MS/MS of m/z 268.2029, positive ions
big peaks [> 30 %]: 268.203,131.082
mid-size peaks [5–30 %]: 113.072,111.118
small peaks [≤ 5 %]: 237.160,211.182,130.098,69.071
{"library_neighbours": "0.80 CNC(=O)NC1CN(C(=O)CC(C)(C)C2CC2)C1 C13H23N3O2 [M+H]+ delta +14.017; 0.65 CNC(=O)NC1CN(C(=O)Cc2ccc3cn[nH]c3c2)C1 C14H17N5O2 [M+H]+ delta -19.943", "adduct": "[M+H]+", "neutral_mass": "267.1947", "candidate_formulas": "C11H26FN3O3 (-0.7 ppm), C7H25N9S (+1.0 ppm), C14H25N3O2 (+3.5 ppm), C9H26ClN7 (+6.7 ppm), C7H22FN9O (+9.3 ppm)", "formula": "C14H25N3O2", "rdbe": "4", "smiles": "CNC(=O)NC1CN(C(=O)C2(CC(C)C)CCC2)C1", "instrument": "Bruker timsTOF Pro 2", "collision_energy": "20 eV", "ccs": "166.3"}
